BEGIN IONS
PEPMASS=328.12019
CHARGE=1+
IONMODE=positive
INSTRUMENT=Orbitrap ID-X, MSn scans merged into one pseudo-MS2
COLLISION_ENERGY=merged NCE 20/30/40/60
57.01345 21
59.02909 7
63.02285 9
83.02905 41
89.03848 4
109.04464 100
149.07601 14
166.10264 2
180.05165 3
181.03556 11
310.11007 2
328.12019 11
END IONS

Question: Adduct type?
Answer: [M+H]+
Question: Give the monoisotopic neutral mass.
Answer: 327.1132
Question: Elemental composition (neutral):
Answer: C16H14FN5O2
Question: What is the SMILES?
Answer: [nH]1nc2nc[nH]c(=O)c2c1C(=O)N(Cc1ccccc1F)C1CC1
